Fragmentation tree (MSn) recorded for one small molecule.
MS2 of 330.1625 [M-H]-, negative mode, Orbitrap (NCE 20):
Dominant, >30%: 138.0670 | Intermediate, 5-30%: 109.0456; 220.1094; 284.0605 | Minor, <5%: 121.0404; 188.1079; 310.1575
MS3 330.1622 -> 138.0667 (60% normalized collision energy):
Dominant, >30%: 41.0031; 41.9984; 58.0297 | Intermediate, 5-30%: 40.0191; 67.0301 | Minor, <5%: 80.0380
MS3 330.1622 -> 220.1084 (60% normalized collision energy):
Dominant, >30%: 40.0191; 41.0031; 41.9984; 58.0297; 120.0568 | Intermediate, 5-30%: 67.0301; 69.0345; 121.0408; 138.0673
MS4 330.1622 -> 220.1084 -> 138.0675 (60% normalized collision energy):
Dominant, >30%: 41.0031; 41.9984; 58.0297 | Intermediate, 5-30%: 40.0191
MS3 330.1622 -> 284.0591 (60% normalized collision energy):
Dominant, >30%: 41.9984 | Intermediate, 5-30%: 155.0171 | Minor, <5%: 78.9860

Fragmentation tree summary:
C18H21FN3O2- -(C12H13FO)-> C6H8N3O-
C18H21FN3O2- -(C7H7F)-> C11H14N3O2- -(C5H6O)-> C6H8N3O-
C18H21FN3O2- -(FH13N)-> C18H8N2O2-
1. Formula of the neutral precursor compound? C18H22FN3O2
2. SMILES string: O=C(CCc1cnc[nH]1)N1CCC(O)(Cc2ccccc2F)CC1
3. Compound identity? 1-{4-[(2-fluorophenyl)methyl]-4-hydroxypiperidin-1-yl}-3-(1H-imidazol-4-yl)propan-1-one
